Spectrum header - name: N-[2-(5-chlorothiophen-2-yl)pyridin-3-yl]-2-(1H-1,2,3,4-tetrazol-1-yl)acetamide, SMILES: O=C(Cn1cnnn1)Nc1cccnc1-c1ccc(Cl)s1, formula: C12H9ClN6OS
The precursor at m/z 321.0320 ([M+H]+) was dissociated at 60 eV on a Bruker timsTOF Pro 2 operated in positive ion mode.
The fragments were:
116.050 437
143.061 853
168.056 389
174.025 477 C9H6N2S+
175.033 999 C9H7N2S+
184.010 679 C10H4N2S+
187.033 583 C10H7N2S+
218.979 438 C10H4ClN2S+
